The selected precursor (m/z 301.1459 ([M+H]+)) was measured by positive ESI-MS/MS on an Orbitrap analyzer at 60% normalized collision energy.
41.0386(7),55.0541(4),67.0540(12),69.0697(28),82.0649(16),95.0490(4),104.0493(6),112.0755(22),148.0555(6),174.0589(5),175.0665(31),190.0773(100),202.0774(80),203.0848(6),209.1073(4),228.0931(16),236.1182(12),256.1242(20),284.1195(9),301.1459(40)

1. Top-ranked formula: C16H17FN4O
2. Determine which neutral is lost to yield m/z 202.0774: C5H9NO
3. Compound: N-(5-Fluoro-6-phenylpyrimidin-4-yl)piperidine-4-carboxamide
4. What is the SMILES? O=C(Nc1ncnc(-c2ccccc2)c1F)C1CCNCC1
